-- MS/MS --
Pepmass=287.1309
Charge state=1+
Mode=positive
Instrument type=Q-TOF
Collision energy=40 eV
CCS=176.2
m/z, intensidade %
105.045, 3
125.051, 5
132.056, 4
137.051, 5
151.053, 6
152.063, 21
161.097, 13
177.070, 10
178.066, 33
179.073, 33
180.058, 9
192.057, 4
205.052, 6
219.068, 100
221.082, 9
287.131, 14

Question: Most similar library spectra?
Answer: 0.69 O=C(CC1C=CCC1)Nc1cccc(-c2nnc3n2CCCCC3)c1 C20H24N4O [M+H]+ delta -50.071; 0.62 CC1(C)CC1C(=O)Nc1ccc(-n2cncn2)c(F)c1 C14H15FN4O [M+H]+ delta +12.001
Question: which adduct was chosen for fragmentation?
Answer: [M+H]+
Question: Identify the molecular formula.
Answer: C15H15FN4O
Question: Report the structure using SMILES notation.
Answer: O=C(CC1C=CCC1)Nc1ccc(-n2cncn2)c(F)c1
